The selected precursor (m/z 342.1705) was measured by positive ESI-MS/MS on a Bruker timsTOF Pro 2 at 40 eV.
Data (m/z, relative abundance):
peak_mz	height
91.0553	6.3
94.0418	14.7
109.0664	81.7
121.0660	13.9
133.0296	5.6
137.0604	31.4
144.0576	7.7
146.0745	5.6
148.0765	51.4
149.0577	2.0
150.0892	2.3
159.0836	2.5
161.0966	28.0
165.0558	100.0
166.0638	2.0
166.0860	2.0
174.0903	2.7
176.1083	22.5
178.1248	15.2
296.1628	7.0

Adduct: [M+H]+
Neutral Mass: 341.1627
Precursor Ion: C20H24NO4+
Fragments: 178.1248 C11H16NO+, 176.1083 C11H14NO+, 165.0558 C9H9O3+, 161.0966 C11H13O+, 148.0765 C9H10NO+, 137.0604 C8H9O2+, 109.0664 C7H9O+, 94.0418 C6H6O+
Diagnostic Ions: 91.0553 = benzyl/tropylium
Formula: C20H23NO4
Rdbe: 10
Groups: carboxylic acid, methoxy, tertiary amine, benzene ring, pyrrolidine
Smiles: COc1cccc(C(C(=O)O)N2CCC(c3ccccc3OC)C2)c1
Name: 2-(3-methoxyphenyl)-2-[3-(2-methoxyphenyl)pyrrolidin-1-yl]acetic acid
